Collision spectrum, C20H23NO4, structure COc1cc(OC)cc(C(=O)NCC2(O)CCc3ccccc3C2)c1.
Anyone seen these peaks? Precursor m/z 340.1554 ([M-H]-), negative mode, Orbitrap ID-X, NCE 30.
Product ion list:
mz,intensity
156.081,3
159.081,3
180.066,14
184.076,6
322.144,100
340.155,5
